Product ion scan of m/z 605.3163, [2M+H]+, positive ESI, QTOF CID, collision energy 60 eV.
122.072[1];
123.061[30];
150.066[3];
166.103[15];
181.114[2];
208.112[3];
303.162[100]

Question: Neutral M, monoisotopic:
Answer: 302.1543
Question: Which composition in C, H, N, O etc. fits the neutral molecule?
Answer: C16H19FN4O
Question: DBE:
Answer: 9
Question: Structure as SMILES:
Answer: Cc1ccc(F)cc1CN(C)C(=O)C1CCc2nncn2C1
